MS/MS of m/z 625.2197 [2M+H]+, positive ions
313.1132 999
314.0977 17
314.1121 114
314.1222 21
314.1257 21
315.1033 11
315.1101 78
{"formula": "C13H17FN4O2S", "instrument": "Bruker timsTOF Pro 2", "collision_energy": "20 eV", "ccs": "240.6"}
